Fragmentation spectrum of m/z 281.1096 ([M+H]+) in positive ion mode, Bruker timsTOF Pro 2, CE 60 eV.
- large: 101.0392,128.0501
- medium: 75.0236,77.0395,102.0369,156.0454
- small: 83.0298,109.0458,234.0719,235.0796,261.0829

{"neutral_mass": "280.1012", "formula": "C17H13FN2O", "fragments": "156.0454 C10H6NO+, 109.0458 C7H6F+", "diagnostic_ions": "109.0458 = fluorobenzyl", "smiles": "Cc1cc(F)ccc1NC(=O)c1cccc2cccnc12"}
